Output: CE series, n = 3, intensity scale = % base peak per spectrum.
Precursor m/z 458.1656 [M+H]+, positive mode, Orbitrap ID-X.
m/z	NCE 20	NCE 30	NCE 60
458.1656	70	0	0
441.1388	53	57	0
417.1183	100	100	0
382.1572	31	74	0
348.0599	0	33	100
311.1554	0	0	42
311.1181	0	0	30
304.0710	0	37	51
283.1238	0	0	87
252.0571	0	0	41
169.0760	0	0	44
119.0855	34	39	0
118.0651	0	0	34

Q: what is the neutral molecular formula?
C25H23N5O2S
Any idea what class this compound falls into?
Indoles and derivatives / N-alkylindoles
Which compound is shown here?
bisindolylmaleimide IX
Suggested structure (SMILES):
Cn1cc(C2=C(c3cn(CCCSC(=N)N)c4ccccc34)C(=O)NC2=O)c2ccccc21
